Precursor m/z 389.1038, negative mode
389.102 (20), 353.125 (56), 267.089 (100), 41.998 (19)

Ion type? [M+Cl]-. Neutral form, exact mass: 354.1346. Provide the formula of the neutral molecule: C17H23ClN2O4. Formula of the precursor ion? C17H23Cl2N2O4-. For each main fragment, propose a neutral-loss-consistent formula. 41.998 CNO-. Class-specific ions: 41.998 = cyanate. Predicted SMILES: COC(=O)CCNC(=O)C(CC(C)C)NC(=O)c1ccc(Cl)cc1. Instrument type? Orbitrap ID-X. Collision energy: NCE 15/20/60 merged.
